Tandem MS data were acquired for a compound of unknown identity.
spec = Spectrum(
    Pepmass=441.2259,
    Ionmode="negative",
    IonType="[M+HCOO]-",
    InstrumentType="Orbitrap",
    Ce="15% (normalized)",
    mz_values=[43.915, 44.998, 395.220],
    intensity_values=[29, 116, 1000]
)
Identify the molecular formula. C21H28N6O2
Elucidated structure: n1cnc2cc(C(=O)N3CCN(CC(=O)N4CCCCC4)CC3)ccc2c1NC
